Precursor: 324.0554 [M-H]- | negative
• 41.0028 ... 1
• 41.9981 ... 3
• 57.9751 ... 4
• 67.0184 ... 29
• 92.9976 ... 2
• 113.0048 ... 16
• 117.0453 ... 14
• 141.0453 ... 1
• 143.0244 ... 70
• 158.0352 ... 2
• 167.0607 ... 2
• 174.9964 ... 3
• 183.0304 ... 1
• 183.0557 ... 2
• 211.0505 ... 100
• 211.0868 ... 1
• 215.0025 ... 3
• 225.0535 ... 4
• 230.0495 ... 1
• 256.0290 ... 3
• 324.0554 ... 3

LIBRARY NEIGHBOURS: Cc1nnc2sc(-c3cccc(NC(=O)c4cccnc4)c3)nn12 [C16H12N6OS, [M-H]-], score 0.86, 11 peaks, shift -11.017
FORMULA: C15H11N5O2S
RDBE: 13
SMILES: Cc1nnc2sc(-c3ccc(NC(=O)c4ccco4)cc3)nn12
INSTRUMENT: Orbitrap ID-X
COLLISION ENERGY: NCE 45
